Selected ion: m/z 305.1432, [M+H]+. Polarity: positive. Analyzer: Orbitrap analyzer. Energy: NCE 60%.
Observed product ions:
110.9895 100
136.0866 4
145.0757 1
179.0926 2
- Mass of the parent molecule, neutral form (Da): 304.1358
- Which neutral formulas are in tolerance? C15H20N4OS (+0.5 ppm), C16H26Cl2O (-0.5 ppm), C10H15F3N8 (-4.1 ppm), C14H24O5S (+4.9 ppm), C13H25N2O2PS (-5.0 ppm); 17 CHNOPSFCl formulas within 5 ppm
- Which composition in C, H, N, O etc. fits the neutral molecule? C15H20N4OS
- Annotated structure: CC(C)n1cnnc1C1CCN(C(=O)c2cccs2)CC1
- Name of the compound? 4-[4-(PROPAN-2-YL)-4H-1,2,4-TRIAZOL-3-YL]-1-(THIOPHENE-2-CARBONYL)PIPERIDINE
